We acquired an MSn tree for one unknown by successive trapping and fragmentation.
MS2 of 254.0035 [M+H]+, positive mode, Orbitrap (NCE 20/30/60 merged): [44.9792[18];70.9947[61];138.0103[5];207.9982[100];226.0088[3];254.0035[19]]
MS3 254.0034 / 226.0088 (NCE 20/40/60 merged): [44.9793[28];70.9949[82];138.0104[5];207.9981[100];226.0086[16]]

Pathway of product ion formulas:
C11H9ClNO2S+, minus CO gives C10H9ClNOS+
Question: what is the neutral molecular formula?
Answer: C11H8ClNO2S
Question: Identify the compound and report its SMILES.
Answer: O=C(O)Cc1csc(-c2cccc(Cl)c2)n1
